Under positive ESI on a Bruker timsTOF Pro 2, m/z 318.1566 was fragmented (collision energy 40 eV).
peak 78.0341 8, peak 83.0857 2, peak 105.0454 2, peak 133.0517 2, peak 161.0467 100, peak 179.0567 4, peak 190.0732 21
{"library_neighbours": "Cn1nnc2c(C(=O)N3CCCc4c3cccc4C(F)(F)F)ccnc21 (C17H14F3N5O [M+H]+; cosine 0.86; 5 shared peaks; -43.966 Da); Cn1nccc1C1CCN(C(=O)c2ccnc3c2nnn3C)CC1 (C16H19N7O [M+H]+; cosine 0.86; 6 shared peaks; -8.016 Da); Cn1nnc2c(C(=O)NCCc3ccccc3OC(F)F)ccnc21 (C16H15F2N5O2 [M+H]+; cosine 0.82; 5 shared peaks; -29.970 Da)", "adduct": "[M+H]+", "candidate_formulas": "C8H25ClN7O2P (-0.8 ppm), C15H19N5O3 (+1.7 ppm), C8H24FN7OS2 (+8.0 ppm), C12H23N5O3S (-8.9 ppm), C10H17F2N9O (-9.7 ppm); 31 CHNOPSFCl formulas within 10 ppm", "formula": "C15H19N5O3", "rdbe": "9", "smiles": "C(=O)(c1ccnc2c1nnn2C)N(CC(=O)O)C1CCCCC1", "name": "2-(N-cyclohexyl-1-{3-methyl-3H-[1,2,3]triazolo[4,5-b]pyridin-7-yl}formamido)acetic acid"}
